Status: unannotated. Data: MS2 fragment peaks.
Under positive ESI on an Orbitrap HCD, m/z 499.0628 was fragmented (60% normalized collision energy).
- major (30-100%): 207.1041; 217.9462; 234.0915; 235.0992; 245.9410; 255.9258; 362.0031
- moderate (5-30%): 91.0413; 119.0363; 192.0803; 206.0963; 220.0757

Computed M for [M+H]+: 499.0628 - 1.0073 = 498.0555
Elemental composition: C22H19IN4O2, +0.5 ppm, RDBE 15.
Diagnostic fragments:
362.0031 C16H13INO+, loss of C6H7N3O
255.9258 C8H3INO+, loss of C14H17N3O
245.9410 C7H5INO+, loss of C15H15N3O
234.0915 C16H12NO+, loss of C6H8IN3O
217.9462 C6H5IN+, loss of C16H15N3O2
207.1041 C15H13N+, loss of C7H7IN3O2
206.0963 C15H12N+, loss of C7H8IN3O2
91.0413 C6H5N+, loss of C16H15IN3O2
Substructures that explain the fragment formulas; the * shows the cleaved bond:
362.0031 *C(=O)c1cc(I)ccc1NC(*)c1ccc(C)cc1C
245.9410 *Nc1ccc(I)cc1C(*)=O
217.9462 *Nc1ccc(I)cc1*
Everything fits N-(2-(2,4-dimethylphenyl)-6-iodo-4-oxo-1,4-dihydro-3(2H)-quinazolinyl)isonicotinamide, C22H19IN4O2, SMILES Cc1ccc(C2Nc3ccc(I)cc3C(=O)N2NC(=O)c2ccncc2)c(C)c1.
